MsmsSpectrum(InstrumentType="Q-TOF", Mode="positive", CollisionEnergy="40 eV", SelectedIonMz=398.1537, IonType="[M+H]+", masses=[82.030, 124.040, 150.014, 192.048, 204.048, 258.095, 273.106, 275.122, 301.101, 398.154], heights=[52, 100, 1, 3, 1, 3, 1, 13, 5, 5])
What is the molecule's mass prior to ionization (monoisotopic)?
397.1460
Proposed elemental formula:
C21H23N3O3S
Translate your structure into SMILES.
COc1ccccc1-c1csc(C2CCN(C(=O)c3c(C)noc3C)CC2)n1
